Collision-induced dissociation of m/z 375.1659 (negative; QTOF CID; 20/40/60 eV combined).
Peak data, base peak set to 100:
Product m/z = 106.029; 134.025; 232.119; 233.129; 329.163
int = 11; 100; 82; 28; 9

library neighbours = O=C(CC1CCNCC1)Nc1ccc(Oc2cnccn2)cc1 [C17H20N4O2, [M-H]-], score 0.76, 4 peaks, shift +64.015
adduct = [M+HCOO]-
formula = C17H22N4O3
smiles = Cc1noc(COc2ccc(NC(=O)CCC3CCNC3)cc2)n1
